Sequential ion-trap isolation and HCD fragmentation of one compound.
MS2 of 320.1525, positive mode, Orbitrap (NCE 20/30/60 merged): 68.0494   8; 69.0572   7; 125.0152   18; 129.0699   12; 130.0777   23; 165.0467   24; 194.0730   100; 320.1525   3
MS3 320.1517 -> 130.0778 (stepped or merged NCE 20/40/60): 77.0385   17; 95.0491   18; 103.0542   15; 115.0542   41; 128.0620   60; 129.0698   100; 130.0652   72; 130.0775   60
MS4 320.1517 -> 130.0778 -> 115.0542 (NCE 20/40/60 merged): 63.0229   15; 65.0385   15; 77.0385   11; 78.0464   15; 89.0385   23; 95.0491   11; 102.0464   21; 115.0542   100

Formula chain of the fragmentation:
C17H23ClN3O+ -(C7H13ClN3O)-> C10H10+ -(CH3)-> C9H7+
adduct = [M+H]+
formula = C17H22ClN3O
smiles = c1(CN2CCCC2c2ccccc2Cl)nnc(C(C)(C)C)o1
